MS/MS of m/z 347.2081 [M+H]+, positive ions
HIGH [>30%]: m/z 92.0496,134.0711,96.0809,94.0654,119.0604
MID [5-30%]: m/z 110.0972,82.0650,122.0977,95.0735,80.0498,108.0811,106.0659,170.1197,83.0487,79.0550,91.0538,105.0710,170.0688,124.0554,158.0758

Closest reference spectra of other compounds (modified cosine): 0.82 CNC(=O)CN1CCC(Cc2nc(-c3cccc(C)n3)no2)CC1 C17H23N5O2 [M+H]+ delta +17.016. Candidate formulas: C18H26N4O3 (+1.0 ppm), C12H27N8O2P (+3.9 ppm), C18H29ClF2N2 (+6.0 ppm), C14H22N10O (+8.7 ppm), C13H24F2N8O (-9.5 ppm); 27 CHNOPSFCl formulas within 10 ppm. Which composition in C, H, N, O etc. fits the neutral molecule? C18H26N4O3. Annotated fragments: 134.0711 C7H8N3+; 96.0809 C6H10N+; 92.0496 C6H6N+. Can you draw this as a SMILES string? COCC(O)CN1CCC(Cc2nc(-c3cccc(C)n3)no2)CC1. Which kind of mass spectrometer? Bruker timsTOF Pro 2. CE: 60 eV. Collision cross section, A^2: 178.1.
